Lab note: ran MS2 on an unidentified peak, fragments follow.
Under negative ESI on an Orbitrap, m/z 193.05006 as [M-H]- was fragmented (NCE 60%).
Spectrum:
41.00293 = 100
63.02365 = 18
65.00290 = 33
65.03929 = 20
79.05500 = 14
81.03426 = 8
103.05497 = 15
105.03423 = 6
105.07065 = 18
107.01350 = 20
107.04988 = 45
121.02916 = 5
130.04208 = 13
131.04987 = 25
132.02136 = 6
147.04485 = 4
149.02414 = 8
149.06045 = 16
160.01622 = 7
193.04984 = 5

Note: [M-H]- assumed; M = 193.05006 + 1.0073 = 194.0573 Da.
5 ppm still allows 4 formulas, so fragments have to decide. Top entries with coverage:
C5H11ClN4O2 +1.5 ppm, 36%
C8H12F2OS -1.8 ppm, 71%
C10H10O4 -2.9 ppm, 100%
C10H10O4 accounts for m/z 131.04987 as C9H7O-, something the runner-up C8H12F2OS cannot do.
The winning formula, C10H10O4, shows a -2.9 ppm deviation and RDBE 6.
With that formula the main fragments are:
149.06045 C9H9O2-, loss of carbon dioxide (CO2)
131.04987 C9H7O-, loss of CH2O3
107.04988 C7H7O-, loss of C3H2O3
107.01350 C6H3O2-, loss of C4H6O2
105.07065 C8H9-, loss of C2O4
65.03929 C5H5-, loss of C5H4O4
65.00290 C4HO-, loss of C6H8O3
63.02365 C5H3-, loss of C5H6O4
41.00293 C2HO-, loss of C8H8O3
Substructure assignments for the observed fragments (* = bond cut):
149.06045 *c1c(O)cc(O)cc1CC(*)C
107.01350 *c1cc(O)cc(O)c1*
Here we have 6-Hydroxymellein, C10H10O4, whose SMILES is CC1Cc2cc(O)cc(O)c2C(=O)O1.
No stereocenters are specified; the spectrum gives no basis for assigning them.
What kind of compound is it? Benzene and substituted derivatives / Benzoic acids and derivatives
